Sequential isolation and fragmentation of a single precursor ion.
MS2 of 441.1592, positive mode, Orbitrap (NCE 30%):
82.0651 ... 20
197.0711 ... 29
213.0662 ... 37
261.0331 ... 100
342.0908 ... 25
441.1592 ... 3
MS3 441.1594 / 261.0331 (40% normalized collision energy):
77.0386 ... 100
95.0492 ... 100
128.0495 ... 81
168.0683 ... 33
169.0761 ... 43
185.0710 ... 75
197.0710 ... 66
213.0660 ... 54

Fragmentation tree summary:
C22H25N4O4S+, minus C10H16N2O gives C12H9N2O3S+
ADDUCT: [M+H]+
FORMULA: C22H24N4O4S
SMILES: O=C1CCCCN1C1CCN(S(=O)(=O)c2cnc3onc(-c4ccccc4)c3c2)CC1
